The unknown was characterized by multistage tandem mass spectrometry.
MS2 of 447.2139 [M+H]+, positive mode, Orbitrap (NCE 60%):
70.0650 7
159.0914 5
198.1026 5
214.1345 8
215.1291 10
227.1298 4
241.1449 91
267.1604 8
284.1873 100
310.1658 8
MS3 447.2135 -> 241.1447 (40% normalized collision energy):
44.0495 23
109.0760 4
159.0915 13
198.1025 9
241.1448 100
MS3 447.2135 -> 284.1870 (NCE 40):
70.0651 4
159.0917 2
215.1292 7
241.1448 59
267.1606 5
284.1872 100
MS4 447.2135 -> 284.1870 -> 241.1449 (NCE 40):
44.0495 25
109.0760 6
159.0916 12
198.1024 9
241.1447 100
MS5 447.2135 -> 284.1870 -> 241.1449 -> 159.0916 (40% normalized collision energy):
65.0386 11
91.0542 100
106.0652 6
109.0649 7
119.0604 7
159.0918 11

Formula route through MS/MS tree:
C24H27N6O3+ -(C10H10N2O3)-> C14H17N4+
C24H27N6O3+ -(C8H5NO3)-> C16H22N5+ -(C2H5N)-> C14H17N4+ -(C4H6N2)-> C10H11N2+
What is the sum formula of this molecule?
C24H26N6O3
Which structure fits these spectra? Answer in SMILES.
Cc1ccc(Nc2nc(C)cc(N3CCN(C(=O)Nc4ccc5c(c4)OCO5)CC3)n2)cc1
Structure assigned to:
N-(2H-1,3-BENZODIOXOL-5-YL)-4-{6-METHYL-2-[(4-METHYLPHENYL)AMINO]PYRIMIDIN-4-YL}PIPERAZINE-1-CARBOXAMIDE
